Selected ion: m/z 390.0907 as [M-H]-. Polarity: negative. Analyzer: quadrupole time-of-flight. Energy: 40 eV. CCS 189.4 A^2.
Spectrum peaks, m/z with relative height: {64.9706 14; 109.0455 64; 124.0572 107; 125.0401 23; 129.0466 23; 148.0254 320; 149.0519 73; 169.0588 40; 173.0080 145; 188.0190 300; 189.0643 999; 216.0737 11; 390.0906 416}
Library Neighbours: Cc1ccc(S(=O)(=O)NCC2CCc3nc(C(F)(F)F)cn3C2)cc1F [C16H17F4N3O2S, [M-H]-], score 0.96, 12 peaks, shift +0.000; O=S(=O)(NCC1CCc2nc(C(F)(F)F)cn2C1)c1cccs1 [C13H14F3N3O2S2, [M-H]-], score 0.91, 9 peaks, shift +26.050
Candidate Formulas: C16H17F4N3O2S (+0.6 ppm), C20H17F3NO2P (+7.9 ppm), C11H18ClN9O3S (+9.7 ppm); 160 CHNOPSFCl formulas within 10 ppm
Formula: C16H17F4N3O2S
Groups: sulfonamide, benzene ring, imidazole, trifluoromethyl, aryl fluoride
Smiles: Cc1cc(F)cc(S(=O)(=O)NCC2CCc3nc(C(F)(F)F)cn3C2)c1
